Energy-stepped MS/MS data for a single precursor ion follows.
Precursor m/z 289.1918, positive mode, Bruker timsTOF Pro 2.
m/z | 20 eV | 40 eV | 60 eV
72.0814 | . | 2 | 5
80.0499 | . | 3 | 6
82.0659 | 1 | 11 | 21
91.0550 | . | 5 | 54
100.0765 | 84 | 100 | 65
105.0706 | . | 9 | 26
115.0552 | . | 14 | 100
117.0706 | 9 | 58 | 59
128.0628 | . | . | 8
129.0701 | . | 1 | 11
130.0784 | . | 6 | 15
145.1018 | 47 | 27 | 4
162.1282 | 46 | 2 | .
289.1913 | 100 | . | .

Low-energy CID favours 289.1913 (C17H25N2O2+), whereas high-energy CID favours 115.0552 (C9H7+).
Which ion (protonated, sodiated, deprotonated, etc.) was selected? [M+H]+
From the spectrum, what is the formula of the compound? C17H24N2O2
Inferred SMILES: c1(C2(CNC(=O)C3NCCOC3C)CC2)ccccc1C
Any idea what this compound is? (2R,3S)-2-methyl-N-{[1-(2-methylphenyl)cyclopropyl]methyl}morpholine-3-carboxamide
